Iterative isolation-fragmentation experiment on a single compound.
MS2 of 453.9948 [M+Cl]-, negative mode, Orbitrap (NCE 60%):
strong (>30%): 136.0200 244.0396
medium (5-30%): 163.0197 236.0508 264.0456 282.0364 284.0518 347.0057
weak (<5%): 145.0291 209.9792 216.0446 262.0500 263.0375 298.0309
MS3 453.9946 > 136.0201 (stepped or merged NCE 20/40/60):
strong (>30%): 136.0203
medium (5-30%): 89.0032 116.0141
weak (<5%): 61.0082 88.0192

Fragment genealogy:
C17H10ClF5NO4S- -(C10H7ClF4O3S)-> C7H3FNO-
Formula: C17H10F5NO4S
Smiles: N#Cc1cc(F)cc(Oc2ccc(S(=O)(=O)C(F)F)c3c2CC(F)(F)C3O)c1
Name: (Rac)-PT2399
